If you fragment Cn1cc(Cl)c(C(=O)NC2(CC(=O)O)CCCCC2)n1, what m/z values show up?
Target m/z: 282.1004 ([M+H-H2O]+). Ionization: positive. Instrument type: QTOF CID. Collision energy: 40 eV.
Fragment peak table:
ABUNDANT [> 30 %]: 123.081 143.002
LESS ABUNDANT [5–30 %]: 79.055 81.034 95.086
LOW ABUNDANCE [≤ 5 %]: 67.054 160.028
Ion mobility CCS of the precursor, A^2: 162.0
